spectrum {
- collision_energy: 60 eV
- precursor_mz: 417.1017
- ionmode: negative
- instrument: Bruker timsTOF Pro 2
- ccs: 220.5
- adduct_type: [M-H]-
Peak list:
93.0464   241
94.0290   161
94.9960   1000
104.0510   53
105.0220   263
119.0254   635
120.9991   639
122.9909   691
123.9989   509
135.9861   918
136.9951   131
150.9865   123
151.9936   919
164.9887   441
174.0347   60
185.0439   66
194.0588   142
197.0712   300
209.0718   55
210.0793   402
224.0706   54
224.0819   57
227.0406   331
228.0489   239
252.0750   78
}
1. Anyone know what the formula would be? C22H18N4O3S
2. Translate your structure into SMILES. Cc1nc(-c2cc(C(=O)NCc3ccc(C(=O)Nc4ccncc4)cc3)co2)cs1
